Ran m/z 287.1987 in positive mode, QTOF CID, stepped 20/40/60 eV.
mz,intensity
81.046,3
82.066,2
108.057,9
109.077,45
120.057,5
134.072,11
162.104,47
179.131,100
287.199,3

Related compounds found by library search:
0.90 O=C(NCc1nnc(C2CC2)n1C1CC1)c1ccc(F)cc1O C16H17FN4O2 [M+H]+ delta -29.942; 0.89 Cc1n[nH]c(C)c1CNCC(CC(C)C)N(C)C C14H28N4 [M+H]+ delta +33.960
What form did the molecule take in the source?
[M+H]+
Empirical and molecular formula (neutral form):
C15H22N6
Rings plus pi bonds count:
8
What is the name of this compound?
N-[1-(1-methyl-1H-pyrazol-5-yl)ethyl]-1-(pyridazin-3-yl)piperidin-3-amine
Putative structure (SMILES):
CC(NC1CCCN(c2cccnn2)C1)c1ccnn1C
